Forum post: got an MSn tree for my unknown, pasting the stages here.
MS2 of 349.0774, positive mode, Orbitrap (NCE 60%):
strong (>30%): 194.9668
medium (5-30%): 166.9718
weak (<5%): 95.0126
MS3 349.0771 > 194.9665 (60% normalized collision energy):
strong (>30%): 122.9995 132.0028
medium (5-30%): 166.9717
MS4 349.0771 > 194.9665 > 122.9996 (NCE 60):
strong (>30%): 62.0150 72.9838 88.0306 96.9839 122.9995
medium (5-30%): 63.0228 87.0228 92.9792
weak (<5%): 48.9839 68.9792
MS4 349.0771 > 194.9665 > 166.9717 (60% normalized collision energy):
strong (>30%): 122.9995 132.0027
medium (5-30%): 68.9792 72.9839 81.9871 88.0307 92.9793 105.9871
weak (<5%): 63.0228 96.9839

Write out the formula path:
C17H18ClN2O2S+ -(C8H14N2O)-> C9H4ClOS+ -(CO)-> C8H4ClS+
Which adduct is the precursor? [M+H]+. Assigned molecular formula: C17H17ClN2O2S. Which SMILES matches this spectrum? CN(C)C(CNC(=O)c1sc2ccccc2c1Cl)c1ccco1.
